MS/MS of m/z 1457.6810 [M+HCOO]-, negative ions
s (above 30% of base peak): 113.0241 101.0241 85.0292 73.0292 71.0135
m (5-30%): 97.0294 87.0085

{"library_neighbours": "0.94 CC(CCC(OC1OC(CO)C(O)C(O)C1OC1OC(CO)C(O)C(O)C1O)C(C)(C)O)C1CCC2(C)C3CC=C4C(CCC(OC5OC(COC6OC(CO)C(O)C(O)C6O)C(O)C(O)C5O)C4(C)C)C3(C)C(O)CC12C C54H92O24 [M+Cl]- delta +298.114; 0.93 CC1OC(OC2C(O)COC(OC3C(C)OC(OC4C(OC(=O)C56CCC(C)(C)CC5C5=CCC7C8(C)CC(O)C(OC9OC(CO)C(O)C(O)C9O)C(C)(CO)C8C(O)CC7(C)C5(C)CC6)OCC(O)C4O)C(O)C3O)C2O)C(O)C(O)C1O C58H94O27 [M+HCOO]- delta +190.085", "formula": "C66H108O32", "diagnostic_ions": "113.0241 = hexuronic-acid or hexose ring fragment", "groups": "ester, alcohol, glycoside", "smiles": "CC1OC(OC2C(CO)OC(OCC3OC(OC(=O)C45CCC(C)(C)CC4C4=CCC6C7(C)CCC(OC8OC(CO)C(O)C(OC9OC(CO)C(O)C(O)C9O)C8O)C(C)(C)C7CCC6(C)C4(C)CC5)C(O)C(O)C3O)C(O)C2O)C(O)C(O)C1OC1OC(CO)C(O)C(O)C1O", "instrument": "Orbitrap ID-X", "collision_energy": "NCE 60%"}
